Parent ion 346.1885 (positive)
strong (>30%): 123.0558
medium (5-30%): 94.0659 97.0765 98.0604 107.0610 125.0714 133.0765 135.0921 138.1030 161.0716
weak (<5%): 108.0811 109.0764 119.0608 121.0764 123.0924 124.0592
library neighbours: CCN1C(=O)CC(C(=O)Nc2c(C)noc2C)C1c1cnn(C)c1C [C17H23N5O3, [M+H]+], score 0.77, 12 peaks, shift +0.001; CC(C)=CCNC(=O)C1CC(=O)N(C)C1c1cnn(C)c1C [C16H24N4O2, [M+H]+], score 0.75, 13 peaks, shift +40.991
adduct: [M+H]+
formula: C17H23N5O3
precursor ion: C17H24N5O3+
fragments: 138.1030 C7H12N3+; 135.0921 C8H11N2+; 133.0765 C8H9N2+; 123.0558 C6H7N2O+; 98.0604 C5H8NO+
rdbe: 9
smiles: C1C(=O)N(C)C(c2cnn(C)c2C)C1C(=O)Nc1c(C)noc1CC
instrument: Bruker timsTOF Pro 2
collision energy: 60 eV
ccs: 187.8
